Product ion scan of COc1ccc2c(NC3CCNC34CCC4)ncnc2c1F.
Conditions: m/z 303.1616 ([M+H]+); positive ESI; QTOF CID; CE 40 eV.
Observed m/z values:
strong (>30%): 194.073 [C9H9FN3O+] 110.097 [C7H12N+]
medium (5-30%): 179.049 82.065 [C5H8N+] 246.104 [C13H13FN3O+] 81.070 [C6H9+] 258.104 [C14H13FN3O+] 274.135 [C15H17FN3O+] 177.046 [C9H6FN2O+] 151.054
weak (<5%): 93.070 [C7H9+] 286.136 [C16H17FN3O+] 193.077 91.054 [C7H7+] 79.055 [C6H7+] 303.161 [C16H20FN4O+]
